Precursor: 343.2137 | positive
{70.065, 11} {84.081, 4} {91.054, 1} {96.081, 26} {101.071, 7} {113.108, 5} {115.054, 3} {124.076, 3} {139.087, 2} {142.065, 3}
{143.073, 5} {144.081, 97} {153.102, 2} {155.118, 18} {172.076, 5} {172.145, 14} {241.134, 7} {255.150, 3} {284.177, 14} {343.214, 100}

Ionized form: [M+H]+
Assigned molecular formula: C19H26N4O2
Any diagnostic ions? 84.081 = tetrahydropyridinium (piperidine type)
Detected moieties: amide, tertiary amine, benzene ring, indole, piperidine
Proposed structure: C1CN(CC(=O)NC)CCC1NC(=O)Cc1c[nH]c2cc(C)ccc12
Identity: N-methyl-2-{4-[2-(6-methyl-1H-indol-3-yl)acetamido]piperidin-1-yl}acetamide
Which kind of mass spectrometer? Bruker timsTOF Pro 2
Which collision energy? 20/40/60 eV combined
Collision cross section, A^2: 189.5
